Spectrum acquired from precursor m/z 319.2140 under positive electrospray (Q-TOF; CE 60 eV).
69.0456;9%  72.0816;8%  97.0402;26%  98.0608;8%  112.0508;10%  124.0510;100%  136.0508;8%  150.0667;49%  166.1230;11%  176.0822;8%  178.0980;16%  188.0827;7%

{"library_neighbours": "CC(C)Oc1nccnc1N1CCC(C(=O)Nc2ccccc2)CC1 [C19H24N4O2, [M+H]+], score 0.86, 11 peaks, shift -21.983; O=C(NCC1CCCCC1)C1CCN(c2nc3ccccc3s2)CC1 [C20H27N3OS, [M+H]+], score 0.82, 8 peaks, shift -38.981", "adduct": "[M+H]+", "formula": "C17H26N4O2", "fragments": "178.0980 C9H12N3O+; 176.0822 C9H10N3O+; 166.1230 C10H16NO+; 150.0667 C7H8N3O+; 124.0510 C5H6N3O+; 98.0608 C5H8NO+; 97.0402 C4H5N2O+; 69.0456 C3H5N2+", "groups": "amide; piperidine; pyrrolidine", "smiles": "CC(C)Oc1nccnc1N1CCC(C(=O)N2CCCC2)CC1", "name": "2-(propan-2-yloxy)-3-[4-(pyrrolidine-1-carbonyl)piperidin-1-yl]pyrazine"}
